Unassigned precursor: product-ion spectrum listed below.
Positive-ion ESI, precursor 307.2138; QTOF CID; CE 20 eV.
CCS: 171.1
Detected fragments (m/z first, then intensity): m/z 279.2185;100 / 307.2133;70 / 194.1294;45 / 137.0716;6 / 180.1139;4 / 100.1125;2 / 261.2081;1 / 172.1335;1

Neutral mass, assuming [M+H]+: 307.2138 - 1.0073 = 306.2065 Da.
Candidates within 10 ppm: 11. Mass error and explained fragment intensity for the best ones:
C14H31N2O3P -2.3 ppm, 96%
C15H31ClN2O2 -2.9 ppm, 96%
C16H26N4O2 +3.1 ppm, 100%
Looks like C16H26N4O2 is the answer: fragments fit, +3.1 ppm, RDBE 6.
Proposed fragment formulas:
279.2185 C15H27N4O+, loss of carbon monoxide (CO)
194.1294 C10H16N3O+, loss of C6H11NO
180.1139 C9H14N3O+, loss of C7H13NO
137.0716 C7H9N2O+, loss of C9H18N2O
Likely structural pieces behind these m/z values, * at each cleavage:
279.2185 *NCCCN(C(=O)c1ccn(C(C)C)n1)C(*)CC(C)C
194.1294 *CCCN(*)C(=O)c1ccn(C(C)C)n1
180.1139 *CCN(*)C(=O)c1ccn(C(C)C)n1
137.0716 *C(=O)c1ccn(C(C)C)n1
Output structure CC(C)CC1C(=O)NCCCN1C(=O)c1ccn(C(C)C)n1, formula C16H26N4O2.
